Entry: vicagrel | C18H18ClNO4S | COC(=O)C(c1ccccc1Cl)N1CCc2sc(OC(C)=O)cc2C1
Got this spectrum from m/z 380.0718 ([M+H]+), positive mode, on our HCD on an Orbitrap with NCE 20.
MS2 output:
183.0209 : 2 C9H8ClO2+; 184.0525 : 25 C9H11ClNO+; 212.0474 : 100 C10H11ClNO2+; 338.0611 : 4 C16H17ClNO3S+; 380.0714 : 3 C18H19ClNO4S+
